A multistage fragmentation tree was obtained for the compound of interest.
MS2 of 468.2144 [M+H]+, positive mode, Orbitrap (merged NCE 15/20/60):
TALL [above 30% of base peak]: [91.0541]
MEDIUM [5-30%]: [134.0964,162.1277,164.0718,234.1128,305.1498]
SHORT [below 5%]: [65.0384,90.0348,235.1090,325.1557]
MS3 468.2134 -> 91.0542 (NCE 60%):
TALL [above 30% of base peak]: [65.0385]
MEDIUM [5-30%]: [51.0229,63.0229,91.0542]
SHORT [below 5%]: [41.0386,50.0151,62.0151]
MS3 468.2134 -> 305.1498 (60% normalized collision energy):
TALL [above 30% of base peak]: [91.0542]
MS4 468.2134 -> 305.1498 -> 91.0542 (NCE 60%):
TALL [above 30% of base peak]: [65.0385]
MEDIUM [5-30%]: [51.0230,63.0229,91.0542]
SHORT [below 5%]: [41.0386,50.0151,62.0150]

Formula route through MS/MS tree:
C22H31FN3O7+ -(C15H24FN3O7)-> C7H7+
C22H31FN3O7+ -(C6H10FNO3)-> C16H21N2O4+ -(C9H14N2O4)-> C7H7+
Empirical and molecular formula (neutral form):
C22H30FN3O7
Superclass/class:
Organic acids and derivatives > Peptidomimetics > Hybrid peptides
Q: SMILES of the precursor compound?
COC(=O)CC(NC(=O)C(C)NC(=O)C(NC(=O)OCc1ccccc1)C(C)C)C(=O)CF
